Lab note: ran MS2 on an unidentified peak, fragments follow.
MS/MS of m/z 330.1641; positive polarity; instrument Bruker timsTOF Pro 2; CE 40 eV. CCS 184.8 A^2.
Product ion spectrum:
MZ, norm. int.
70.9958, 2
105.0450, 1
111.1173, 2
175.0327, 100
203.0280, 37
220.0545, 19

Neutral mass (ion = [M+H]+): 330.1641 - 1.0073 = 329.1568 Da.
Considering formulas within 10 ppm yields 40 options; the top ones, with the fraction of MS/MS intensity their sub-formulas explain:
C13H26F2NO4P +0.2 ppm, 100%
C14H26ClF2NO3 -0.3 ppm, 100%
C18H23N3OS +1.9 ppm, 100%
C16H28NO2PS -3.1 ppm, 100%
C11H20FN9S +6.6 ppm, 100%
Explained-intensity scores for C18H23N3OS and C11H20FN9S are indistinguishable; the molecular formula is C18H23N3OS (+1.9 ppm, RDBE 9).
Fragment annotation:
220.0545 C10H10N3OS+, loss of C8H14
203.0280 C10H7N2OS+, loss of C8H17N
175.0327 C9H7N2S+, loss of C9H17NO
Product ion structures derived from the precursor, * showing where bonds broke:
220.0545 *NC(=O)Cc1csc(-c2cccnc2)n1
203.0280 *C(=O)Cc1csc(-c2cccnc2)n1
175.0327 *Cc1csc(-c2cccnc2)n1
The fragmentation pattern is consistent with CC1CCC(C)(NC(=O)Cc2csc(-c3cccnc3)n2)CC1, formula C18H23N3OS.
